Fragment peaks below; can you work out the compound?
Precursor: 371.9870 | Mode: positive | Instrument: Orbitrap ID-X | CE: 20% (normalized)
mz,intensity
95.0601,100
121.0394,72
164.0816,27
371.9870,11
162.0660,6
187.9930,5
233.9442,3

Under [M+H]+, neutral M equals 371.9870 - 1.0073 = 370.9797 Da.
68 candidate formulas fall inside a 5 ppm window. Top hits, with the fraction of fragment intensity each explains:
C12H10N3O5PS2 -0.6 ppm, 100%
C14H9Cl2FN3O2P +1.0 ppm, 100%
C13H10ClN3O4S2 -1.1 ppm, 100%
C8H11Cl2N7O2S2 +1.2 ppm, 100%
C11H10Cl2F2N3O3P -2.1 ppm, 100%
Equal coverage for C13H10ClN3O4S2 and C12H10N3O5PS2 in the MS/MS; the formula we report is C13H10ClN3O4S2 (-1.1 ppm, RDBE 10).
Consistent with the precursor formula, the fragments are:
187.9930 C7H7ClNOS+, loss of C6H4N2O3S
164.0816 C8H10N3O+, loss of C5HClO3S2
162.0660 C8H8N3O+, loss of C5H3ClO3S2
121.0394 C6H5N2O+, loss of C7H6ClNO3S2
95.0601 C5H7N2+, loss of C8H4ClNO4S2
Substructures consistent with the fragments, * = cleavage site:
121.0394 *C(=O)Nc1ccccn1
95.0601 *Nc1ccccn1
Assigned: Lornoxicam / C13H10ClN3O4S2 / OC1=C(C(=O)Nc2ccccn2)N(C)S(=O)(=O)c2cc(Cl)sc21
What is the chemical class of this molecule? Amino acids, peptides, and analogues
